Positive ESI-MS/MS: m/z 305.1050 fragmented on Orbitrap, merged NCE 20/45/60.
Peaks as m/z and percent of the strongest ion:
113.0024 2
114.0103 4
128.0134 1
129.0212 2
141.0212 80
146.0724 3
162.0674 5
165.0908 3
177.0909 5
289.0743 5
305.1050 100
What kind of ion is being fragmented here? [M+H]+
Neutral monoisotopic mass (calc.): 304.0979
Formula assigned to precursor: C16H18ClN2O2+
Product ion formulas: 289.0743 C15H14ClN2O2+; 177.0909 C11H13O2+; 141.0212 C6H6ClN2+
Note: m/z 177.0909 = C11H13O2+
Which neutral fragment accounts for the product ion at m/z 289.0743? CH4
Give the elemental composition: C16H17ClN2O2
Sum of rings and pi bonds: 9
Detected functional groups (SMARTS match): methoxy; aniline nitrogen; benzene ring; pyridine; aryl chloride
Structure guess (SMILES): c1(OC)cc2c(cc1OC)CCN(c1ccncc1Cl)C2
Identify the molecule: 2-(3-chloropyridin-4-yl)-6,7-dimethoxy-1,2,3,4-tetrahydroisoquinoline
